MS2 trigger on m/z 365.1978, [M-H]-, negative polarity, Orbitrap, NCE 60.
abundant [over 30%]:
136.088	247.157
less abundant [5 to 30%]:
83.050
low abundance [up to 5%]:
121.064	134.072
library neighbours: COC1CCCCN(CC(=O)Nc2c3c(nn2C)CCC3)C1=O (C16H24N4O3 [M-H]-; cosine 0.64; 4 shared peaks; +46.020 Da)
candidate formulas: C16H27ClN8 (+1.0 ppm), C21H26N4O2 (-1.4 ppm), C15H32Cl2N6 (-4.0 ppm); 21 CHNOPSFCl formulas within 5 ppm
formula: C21H26N4O2
smiles: Cn1nc2c(c1NC(=O)C1CCCN(C(=O)Cc3ccccc3)C1)CCC2
